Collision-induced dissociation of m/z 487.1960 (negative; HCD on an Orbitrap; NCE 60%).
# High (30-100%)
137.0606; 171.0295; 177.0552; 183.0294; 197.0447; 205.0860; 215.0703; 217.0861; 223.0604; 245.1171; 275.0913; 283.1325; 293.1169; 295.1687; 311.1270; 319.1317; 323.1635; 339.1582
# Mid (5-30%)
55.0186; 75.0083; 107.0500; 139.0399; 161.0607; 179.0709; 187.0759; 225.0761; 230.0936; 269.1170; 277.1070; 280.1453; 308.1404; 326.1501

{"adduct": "[M-H]-", "formula": "C26H32O9", "class": "Steroids and steroid derivatives / Steroid lactones", "groups": "ester; lactone; ketone; alcohol; methoxy", "smiles": "O=C1C(O)=C2C(C)(C)C(=O)CC(O)C2(C)C2CC(=C)C3(C)C(=O)OC(C)C(=O)C3(C(=O)OC)C12C"}
